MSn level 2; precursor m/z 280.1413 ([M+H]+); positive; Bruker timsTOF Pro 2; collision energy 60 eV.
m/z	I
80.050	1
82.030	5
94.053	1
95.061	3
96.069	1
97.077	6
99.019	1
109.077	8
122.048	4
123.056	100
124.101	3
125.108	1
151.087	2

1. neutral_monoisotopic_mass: 279.1331
2. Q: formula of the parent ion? C12H18N5O3+
3. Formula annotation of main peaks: 123.056 C6H7N2O+; 109.077 C6H9N2+; 97.077 C5H9N2+
4. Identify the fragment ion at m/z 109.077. C6H9N2+
5. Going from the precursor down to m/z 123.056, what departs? C6H11N3O2
6. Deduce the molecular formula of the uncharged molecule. C12H17N5O3
7. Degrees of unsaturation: 7
8. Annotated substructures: amide, phenol, pyrazole
9. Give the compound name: 1-ethyl-N-[(5-hydroxy-1,2,4-oxadiazol-3-yl)methyl]-N,3,5-trimethyl-1H-pyrazole-4-carboxamide
10. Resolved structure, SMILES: CCn1nc(C)c(C(=O)N(C)Cc2noc(O)n2)c1C
